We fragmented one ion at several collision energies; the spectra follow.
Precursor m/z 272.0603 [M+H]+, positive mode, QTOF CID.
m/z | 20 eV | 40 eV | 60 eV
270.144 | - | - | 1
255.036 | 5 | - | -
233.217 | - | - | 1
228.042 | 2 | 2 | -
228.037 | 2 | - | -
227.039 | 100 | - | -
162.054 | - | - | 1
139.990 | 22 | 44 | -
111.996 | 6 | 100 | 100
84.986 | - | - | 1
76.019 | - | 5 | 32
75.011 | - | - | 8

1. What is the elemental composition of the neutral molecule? C11H11ClFN3O2
2. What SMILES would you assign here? NC(=O)C1CC(F)CN1C(=O)c1ccc(Cl)cn1
